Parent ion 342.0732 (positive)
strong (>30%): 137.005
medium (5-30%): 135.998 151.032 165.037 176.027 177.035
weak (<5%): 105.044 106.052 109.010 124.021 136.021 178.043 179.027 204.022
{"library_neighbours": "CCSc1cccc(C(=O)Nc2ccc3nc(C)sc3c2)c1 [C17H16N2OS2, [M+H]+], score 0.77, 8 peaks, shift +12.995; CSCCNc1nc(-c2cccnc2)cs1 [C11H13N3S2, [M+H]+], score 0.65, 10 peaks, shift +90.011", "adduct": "[M+H]+", "candidate_formulas": "C17H15N3OS2 (+0.8 ppm), C9H17ClN5O5P (+1.0 ppm), C10H12F4N5O2P (-1.6 ppm), C15H20NO2PS2 (-4.1 ppm); 48 CHNOPSFCl formulas within 5 ppm", "formula": "C17H15N3OS2", "fragments": "177.035 C8H7N3S+, 176.027 C8H6N3S+, 165.037 C9H9OS+, 137.005 C7H5OS+, 135.998 C7H4OS+", "groups": "amide, thioether, benzene ring, pyridine, thiazole", "smiles": "n1c(-c2cccnc2)csc1NC(=O)c1ccc(SCC)cc1", "instrument": "Orbitrap ID-X", "collision_energy": "60% (normalized)"}
